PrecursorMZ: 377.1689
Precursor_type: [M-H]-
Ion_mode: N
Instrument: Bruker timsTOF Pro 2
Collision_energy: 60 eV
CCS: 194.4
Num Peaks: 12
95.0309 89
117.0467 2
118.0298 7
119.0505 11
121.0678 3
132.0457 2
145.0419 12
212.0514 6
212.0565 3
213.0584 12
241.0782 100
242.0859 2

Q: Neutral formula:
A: C23H23FN2O2
Q: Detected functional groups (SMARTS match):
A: amide, methoxy, secondary amine, benzene ring, aryl fluoride
Q: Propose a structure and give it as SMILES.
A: COc1cc(CNCc2cccc(NC(=O)c3ccc(F)cc3)c2)ccc1C
